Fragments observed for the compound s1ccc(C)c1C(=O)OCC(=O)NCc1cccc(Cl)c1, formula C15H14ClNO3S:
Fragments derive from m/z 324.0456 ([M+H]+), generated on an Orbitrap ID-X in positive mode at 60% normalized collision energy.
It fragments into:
peakList:
  125.005: 100
  97.010: 7
  86.060: 3
  53.038: 5
